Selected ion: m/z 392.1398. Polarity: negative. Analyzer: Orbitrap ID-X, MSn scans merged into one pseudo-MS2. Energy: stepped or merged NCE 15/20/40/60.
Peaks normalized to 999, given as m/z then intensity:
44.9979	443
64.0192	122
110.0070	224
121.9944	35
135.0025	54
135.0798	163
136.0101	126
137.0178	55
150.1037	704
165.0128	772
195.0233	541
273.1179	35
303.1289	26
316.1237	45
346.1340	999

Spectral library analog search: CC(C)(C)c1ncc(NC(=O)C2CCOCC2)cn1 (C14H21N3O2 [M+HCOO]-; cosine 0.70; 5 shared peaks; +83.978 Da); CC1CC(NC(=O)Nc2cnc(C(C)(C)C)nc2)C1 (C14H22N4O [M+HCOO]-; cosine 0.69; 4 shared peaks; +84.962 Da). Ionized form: [M+HCOO]-. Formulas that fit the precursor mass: C16H21N5O2S (0.0 ppm), C10H20F3N5O5 (-0.2 ppm), C14H26N3O3PS (-4.8 ppm); 32 CHNOPSFCl formulas within 5 ppm. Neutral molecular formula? C16H21N5O2S. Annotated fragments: 346.1340 C16H20N5O2S-; 165.0128 C7H5N2OS-; 150.1037 C8H12N3-. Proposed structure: Cc1ccc(NC(=O)NCc2nc3c(s2)COCC3)c(N(C)C)n1.
